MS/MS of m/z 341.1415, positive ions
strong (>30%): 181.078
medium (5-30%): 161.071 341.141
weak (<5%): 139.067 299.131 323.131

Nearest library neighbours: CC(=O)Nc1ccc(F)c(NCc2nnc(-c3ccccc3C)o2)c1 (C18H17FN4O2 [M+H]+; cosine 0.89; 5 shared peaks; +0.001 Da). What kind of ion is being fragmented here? [M+H]+. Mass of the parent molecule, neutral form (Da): 340.1336. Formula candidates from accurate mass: C18H17FN4O2 (+2.0 ppm), C15H21ClF4N2 (+3.8 ppm), C15H27ClFO3P (-8.3 ppm); 63 CHNOPSFCl formulas within 10 ppm. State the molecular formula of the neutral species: C18H17FN4O2. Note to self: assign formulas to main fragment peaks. 181.078 C9H10FN2O+, 161.071 C9H9N2O+. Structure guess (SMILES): c1ccc(Cc2nnc(CNc3cc(NC(C)=O)ccc3F)o2)cc1. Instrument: Bruker timsTOF Pro 2. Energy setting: 20 eV. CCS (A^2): 178.2.
